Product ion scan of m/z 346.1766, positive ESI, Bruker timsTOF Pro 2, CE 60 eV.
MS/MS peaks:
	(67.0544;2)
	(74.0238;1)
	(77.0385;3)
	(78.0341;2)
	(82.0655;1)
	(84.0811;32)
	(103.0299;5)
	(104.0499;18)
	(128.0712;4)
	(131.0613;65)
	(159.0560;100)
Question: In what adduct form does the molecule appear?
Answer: [M+H]+
Question: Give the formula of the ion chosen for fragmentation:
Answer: C18H24N3O4+
Question: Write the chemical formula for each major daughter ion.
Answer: 159.0560 C9H7N2O+; 131.0613 C8H7N2+; 128.0712 C6H10NO2+; 84.0811 C5H10N+
Question: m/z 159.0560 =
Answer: C9H7N2O+
Question: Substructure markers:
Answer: 84.0811 = tetrahydropyridinium (piperidine type)
Question: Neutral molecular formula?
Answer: C18H23N3O4
Question: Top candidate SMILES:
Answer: Cc1cccc2nc(C(=O)OC3CCN(C(=O)OC(C)C)CC3)cn12
